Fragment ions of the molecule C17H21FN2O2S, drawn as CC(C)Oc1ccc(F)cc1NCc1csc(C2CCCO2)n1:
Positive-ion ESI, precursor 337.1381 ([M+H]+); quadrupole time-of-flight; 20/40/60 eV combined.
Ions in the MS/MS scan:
{"mass_to_charge": [71.0493,127.0429,150.0369,168.0481,170.0446,277.0810,295.0913,337.1389],
 "i": [67,3,3,100,5,3,19,85],
 "annotation": ["C4H7O+","C6H6FNO+","C8H8NS+","C8H10NOS+","","C14H14FN2OS+","C14H16FN2O2S+","C17H22FN2O2S+"]}
Collision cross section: 176.4
